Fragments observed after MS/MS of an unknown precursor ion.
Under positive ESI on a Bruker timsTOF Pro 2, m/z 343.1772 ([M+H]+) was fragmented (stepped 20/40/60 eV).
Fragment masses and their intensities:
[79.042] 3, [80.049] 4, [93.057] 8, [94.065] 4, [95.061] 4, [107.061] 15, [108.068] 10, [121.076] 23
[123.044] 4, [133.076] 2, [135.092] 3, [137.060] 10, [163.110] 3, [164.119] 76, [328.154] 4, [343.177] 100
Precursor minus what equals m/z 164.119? C9H9NO3
Anyone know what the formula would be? C18H22N4O3
Rings/DBs: 10
Structure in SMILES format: N1(c2ccncc2)CCN(C(=O)NCc2ccc(OC)c(O)c2)CC1
